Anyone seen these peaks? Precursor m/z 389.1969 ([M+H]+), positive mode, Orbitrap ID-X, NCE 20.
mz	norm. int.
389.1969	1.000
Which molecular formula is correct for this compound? C23H24N4O2
How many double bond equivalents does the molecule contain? 14
